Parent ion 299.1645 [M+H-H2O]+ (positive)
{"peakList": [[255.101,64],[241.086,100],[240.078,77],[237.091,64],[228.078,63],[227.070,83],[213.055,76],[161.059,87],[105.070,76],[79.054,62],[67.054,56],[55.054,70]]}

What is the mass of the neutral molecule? 316.1675
Candidate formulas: C19H24O4 (+1.0 ppm), C14H27F3O2S (-1.9 ppm), C9H22F2N6O4 (+2.3 ppm); 14 CHNOPSFCl formulas within 5 ppm
Suggest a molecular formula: C19H24O4
What's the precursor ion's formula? C19H23O3+
Classification: Organooxygen compounds / Carbonyl compounds
Biosynthetic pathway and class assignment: Polyketides / Aromatic polyketides
Elucidated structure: C(=CC(=O)Cc1cc(O)c(C)c(O)c1C=O)C(C)=CC(C)CC
What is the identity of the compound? 6-[(3E,5E,7S)-5,7-dimethyl-2-oxonona-3,5-dienyl]-2,4-dihydroxy-3-methylbenzaldehyde
Source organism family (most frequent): Trichocomaceae
Instrument: Orbitrap ID-X
Energy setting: 60% (normalized)
